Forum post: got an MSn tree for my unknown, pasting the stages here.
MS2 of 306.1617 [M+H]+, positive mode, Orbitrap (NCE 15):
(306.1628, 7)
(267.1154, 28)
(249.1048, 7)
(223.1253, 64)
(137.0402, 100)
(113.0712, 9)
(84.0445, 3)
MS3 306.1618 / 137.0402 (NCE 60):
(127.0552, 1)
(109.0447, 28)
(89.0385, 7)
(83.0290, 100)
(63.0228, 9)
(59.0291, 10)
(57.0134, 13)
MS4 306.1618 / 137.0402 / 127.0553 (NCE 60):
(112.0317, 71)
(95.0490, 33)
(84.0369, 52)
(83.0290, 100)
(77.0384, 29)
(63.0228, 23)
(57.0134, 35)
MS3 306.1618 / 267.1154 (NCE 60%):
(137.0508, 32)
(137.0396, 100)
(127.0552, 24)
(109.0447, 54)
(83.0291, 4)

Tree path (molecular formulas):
C16H21FN3O2+, minus C8H15N3O gives C8H6FO+
C16H21FN3O2+, minus H7O2 gives C16H14FN3+
1. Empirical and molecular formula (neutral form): C16H20FN3O2
2. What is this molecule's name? N-cyclopropyl-4-(3-fluoro-4-methylbenzoyl)piperazine-1-carboxamide
3. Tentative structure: C1CN(C(=O)NC2CC2)CCN1C(=O)c1ccc(C)c(F)c1
